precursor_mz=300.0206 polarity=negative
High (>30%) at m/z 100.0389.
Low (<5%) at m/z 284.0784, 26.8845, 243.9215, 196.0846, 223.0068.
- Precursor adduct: [M-H]-
- Formula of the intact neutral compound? C13H13Cl2NO3
- Best-matching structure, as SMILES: Clc1cc(Cl)ccc1CCC(=O)NC1(C(=O)O)CC1
- Which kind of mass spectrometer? Bruker timsTOF Pro 2
- Energy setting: 60 eV
- Collision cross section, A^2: 237.5
